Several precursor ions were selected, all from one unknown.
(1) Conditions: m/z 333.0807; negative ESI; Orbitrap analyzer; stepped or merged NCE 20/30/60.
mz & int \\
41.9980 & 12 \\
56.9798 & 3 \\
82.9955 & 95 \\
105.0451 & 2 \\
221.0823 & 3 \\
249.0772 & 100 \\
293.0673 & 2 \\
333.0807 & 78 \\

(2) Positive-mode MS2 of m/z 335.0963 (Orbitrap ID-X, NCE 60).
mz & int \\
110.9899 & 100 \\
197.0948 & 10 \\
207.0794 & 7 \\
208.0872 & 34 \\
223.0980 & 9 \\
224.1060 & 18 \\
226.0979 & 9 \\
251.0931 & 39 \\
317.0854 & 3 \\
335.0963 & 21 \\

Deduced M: 334.0880 from 333.0807 as [M-H]-, 334.0890 from 335.0963 as [M+H]+.
Q: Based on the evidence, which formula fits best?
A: C18H14N4OS
Q: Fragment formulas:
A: from the [M-H]- precursor, 249.0772 C14H9N4O-, 82.9955 C4H3S-, 41.9980 CNO-
Q: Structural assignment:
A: O=C(Nc1cccc(-c2nc3ncccn3c2C)c1)c1cccs1
